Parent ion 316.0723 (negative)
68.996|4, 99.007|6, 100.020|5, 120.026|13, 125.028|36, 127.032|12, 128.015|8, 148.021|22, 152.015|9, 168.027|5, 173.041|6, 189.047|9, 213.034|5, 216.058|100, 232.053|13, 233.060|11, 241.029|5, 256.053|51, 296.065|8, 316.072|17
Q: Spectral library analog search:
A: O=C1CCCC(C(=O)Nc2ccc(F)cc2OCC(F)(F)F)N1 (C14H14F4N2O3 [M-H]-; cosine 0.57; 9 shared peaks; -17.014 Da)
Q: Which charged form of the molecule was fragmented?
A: [M-H]-
Q: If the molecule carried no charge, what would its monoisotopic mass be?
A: 317.0787
Q: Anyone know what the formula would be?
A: C13H11F4N3O2
Q: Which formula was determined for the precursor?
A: C13H10F4N3O2-
Q: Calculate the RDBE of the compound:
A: 8
Q: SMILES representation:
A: Cc1cc(C(=O)Nc2ccc(F)cc2OCC(F)(F)F)[nH]n1
Q: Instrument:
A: Bruker timsTOF Pro 2
Q: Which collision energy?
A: 20/40/60 eV combined
Q: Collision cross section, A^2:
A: 163.8
